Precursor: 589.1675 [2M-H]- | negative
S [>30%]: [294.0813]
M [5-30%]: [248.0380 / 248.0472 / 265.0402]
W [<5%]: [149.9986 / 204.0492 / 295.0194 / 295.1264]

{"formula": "C14H17NO4S", "fragments": "294.0813 C14H16NO4S-; 248.0380 C12H10NO3S-", "smiles": "CCS(=O)c1ccccc1C(=O)NC1CC(C(=O)O)C1", "name": "(1s,3s)-3-[2-(ethanesulfinyl)benzamido]cyclobutane-1-carboxylic acid", "instrument": "Bruker timsTOF Pro 2", "collision_energy": "stepped 20/40/60 eV", "ccs": "233.3"}
